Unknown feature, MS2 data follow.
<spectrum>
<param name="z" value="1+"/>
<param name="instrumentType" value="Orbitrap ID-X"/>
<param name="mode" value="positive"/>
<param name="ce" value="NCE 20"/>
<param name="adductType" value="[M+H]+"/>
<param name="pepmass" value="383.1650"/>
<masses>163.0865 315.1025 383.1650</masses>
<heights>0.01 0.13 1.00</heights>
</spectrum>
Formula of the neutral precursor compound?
C19H22N6OS
Resolved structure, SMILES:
O=C(c1ccnn1C1CCCC1)N1CCN(c2ncnc3ccsc23)CC1
